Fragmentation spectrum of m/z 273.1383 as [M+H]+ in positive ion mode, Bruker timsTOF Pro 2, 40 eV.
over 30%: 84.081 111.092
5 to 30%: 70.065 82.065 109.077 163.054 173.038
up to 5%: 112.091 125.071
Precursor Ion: C11H21N4O2S+
Formula: C11H20N4O2S
Groups: secondary amine, sulfonamide, piperidine, pyrazole
Smiles: Cc1nn(C)c(C)c1S(=O)(=O)NC1CCCNC1
